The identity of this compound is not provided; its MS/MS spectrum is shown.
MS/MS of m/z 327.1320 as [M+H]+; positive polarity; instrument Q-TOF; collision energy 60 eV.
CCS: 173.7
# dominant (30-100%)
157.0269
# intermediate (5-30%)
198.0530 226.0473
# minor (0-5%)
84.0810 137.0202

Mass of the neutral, [M+H]+ basis: 327.1320 - 1.0073 = 326.1247 Da
Mass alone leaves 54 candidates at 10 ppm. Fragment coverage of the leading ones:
C12H23ClN2O6 +0.8 ppm, 100%
C11H23N2O7P +1.3 ppm, 100%
C16H17F3N2O2 +1.6 ppm, 100%
C14H14N8O2 +2.3 ppm, 100%
C12H19N6O3P -2.8 ppm, 100%
Coverage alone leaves C16H17F3N2O2 and C14H14N8O2 tied. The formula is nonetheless C16H17F3N2O2 (+1.6 ppm, RDBE 8).
Major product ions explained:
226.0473 C11H7F3NO+, loss of C5H11NO
198.0530 C10H7F3N+, loss of C6H11NO2
Structural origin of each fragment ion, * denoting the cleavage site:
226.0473 *C(=O)c1cc2cc(C(F)(F)F)ccc2n1C
198.0530 *c1cc2cc(C(F)(F)F)ccc2n1C
Name: 1-[1-methyl-5-(trifluoromethyl)-1H-indole-2-carbonyl]piperidin-3-ol; Formula: C16H17F3N2O2; SMILES: Cn1c(C(=O)N2CCCC(O)C2)cc2cc(C(F)(F)F)ccc21
Without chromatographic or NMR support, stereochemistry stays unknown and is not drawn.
